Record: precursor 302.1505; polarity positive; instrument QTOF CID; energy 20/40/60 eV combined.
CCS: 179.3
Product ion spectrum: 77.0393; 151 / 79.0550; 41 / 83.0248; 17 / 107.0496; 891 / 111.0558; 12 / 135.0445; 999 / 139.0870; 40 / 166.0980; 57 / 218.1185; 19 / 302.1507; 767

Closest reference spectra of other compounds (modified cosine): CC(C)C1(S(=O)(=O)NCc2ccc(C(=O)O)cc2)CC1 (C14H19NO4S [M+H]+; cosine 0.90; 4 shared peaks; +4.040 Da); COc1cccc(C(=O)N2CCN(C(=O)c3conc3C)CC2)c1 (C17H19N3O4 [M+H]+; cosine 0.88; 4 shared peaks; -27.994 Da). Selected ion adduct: [M+H]+. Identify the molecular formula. C16H19N3O3. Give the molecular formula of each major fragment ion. 166.0980 C8H12N3O+; 135.0445 C8H7O2+; 107.0496 C7H7O+; 79.0550 C6H7+; 77.0393 C6H5+. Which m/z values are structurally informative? 77.0393 = phenyl. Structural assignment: Cc1noc(C2CCCN(Cc3ccc(C(=O)O)cc3)C2)n1. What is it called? 4-{[3-(3-methyl-1,2,4-oxadiazol-5-yl)piperidin-1-yl]methyl}benzoic acid.
